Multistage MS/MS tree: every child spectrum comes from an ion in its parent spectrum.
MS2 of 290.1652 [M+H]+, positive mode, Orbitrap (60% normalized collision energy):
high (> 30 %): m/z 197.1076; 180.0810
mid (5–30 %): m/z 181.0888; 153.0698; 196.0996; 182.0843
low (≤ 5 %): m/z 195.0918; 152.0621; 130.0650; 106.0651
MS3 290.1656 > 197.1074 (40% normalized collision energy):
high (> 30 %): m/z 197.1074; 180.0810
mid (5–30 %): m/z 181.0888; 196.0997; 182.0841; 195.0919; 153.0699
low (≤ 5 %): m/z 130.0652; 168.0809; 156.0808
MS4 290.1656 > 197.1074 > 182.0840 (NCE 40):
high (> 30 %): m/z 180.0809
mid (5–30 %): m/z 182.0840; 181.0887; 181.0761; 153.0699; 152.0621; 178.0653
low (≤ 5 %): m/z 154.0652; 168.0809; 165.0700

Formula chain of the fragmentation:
C19H20N3+ -(C6H7N)-> C13H13N2+ -(CH3)-> C12H10N2+
{"formula": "C19H19N3", "class": "Benzenoids / Triphenyl compounds", "smiles": "Nc1ccc(C(c2ccc(N)cc2)c2ccc(N)cc2)cc1"}
